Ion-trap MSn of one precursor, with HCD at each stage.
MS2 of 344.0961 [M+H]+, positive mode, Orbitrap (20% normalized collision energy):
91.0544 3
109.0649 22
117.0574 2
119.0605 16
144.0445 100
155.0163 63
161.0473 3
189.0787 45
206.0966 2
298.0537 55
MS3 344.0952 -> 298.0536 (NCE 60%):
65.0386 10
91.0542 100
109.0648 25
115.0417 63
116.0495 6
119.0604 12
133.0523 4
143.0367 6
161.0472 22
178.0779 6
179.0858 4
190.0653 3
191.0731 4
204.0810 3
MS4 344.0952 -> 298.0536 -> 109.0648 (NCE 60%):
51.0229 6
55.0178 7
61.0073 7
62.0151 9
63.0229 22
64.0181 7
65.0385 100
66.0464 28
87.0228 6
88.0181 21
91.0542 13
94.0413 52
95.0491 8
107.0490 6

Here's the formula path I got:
C18H18NO4S+ -(C2H6O)-> C16H12NO3S+
Question: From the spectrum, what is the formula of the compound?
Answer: C18H17NO4S
Question: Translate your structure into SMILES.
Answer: CCOC(=O)c1cc2ccccc2n1S(=O)(=O)c1ccc(C)cc1
Question: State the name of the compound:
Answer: NOD-IN-1
